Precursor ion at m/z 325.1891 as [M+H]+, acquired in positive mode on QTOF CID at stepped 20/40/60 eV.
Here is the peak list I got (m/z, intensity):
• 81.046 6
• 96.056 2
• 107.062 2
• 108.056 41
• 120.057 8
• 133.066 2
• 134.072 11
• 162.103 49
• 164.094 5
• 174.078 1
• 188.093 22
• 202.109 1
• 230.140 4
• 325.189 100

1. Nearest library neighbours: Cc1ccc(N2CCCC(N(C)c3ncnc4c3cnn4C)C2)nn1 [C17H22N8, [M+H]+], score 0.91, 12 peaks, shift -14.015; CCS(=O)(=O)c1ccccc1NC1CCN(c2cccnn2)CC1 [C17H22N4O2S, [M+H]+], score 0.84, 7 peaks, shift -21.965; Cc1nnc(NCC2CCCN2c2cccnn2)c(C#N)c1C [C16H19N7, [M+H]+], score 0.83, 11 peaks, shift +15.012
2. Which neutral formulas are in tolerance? C18H23F3N2 (+1.5 ppm), C16H20N8 (+2.3 ppm), C12H25FN4O5 (+2.9 ppm), C15H25ClN6 (-3.4 ppm); 27 CHNOPSFCl formulas within 10 ppm
3. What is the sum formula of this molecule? C16H20N8
4. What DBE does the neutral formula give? 11
5. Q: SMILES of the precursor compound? CN(c1ncnc2c1cnn2C)C1CCCN(c2cccnn2)C1
